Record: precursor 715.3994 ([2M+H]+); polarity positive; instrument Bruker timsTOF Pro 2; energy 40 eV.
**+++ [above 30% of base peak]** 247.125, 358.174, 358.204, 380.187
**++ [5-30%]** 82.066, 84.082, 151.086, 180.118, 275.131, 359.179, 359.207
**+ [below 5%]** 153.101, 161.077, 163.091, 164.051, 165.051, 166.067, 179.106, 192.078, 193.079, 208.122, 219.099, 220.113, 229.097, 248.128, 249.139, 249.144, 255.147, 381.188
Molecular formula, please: C19H24FN5O. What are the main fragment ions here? 275.131 C14H16FN4O+; 84.082 C5H10N+; 82.066 C5H8N+. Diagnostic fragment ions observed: 84.082 = tetrahydropyridinium (piperidine type). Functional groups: amide; secondary amine; benzene ring; piperidine; pyrrolidine; aryl fluoride. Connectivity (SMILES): CC1CCN(C(=O)c2cn(C3CCNCC3)nn2)C1c1cccc(F)c1. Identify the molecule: 4-{4-[2-(3-fluorophenyl)-3-methylpyrrolidine-1-carbonyl]-1H-1,2,3-triazol-1-yl}piperidine.
